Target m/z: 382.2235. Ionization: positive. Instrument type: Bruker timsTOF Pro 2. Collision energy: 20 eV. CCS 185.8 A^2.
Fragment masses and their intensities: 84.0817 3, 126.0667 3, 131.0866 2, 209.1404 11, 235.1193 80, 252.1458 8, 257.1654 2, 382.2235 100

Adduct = [M+H]+
Fragments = 252.1458 C11H18N5O2+, 235.1193 C11H15N4O2+, 209.1404 C10H17N4O+, 126.0667 C5H8N3O+
Formula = C21H27N5O2
Rdbe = 11
Smiles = COc1ccnc(NC2CCN(C(=O)NCC3(c4ccccc4)CC3)CC2)n1
